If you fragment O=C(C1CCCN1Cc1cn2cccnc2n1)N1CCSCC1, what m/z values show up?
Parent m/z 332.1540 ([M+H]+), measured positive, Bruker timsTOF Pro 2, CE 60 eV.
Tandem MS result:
mz           INTENSITY
=========================
79.029       9
84.081       7
88.022       35
116.054      100
120.056      22
132.056      65
134.074      4
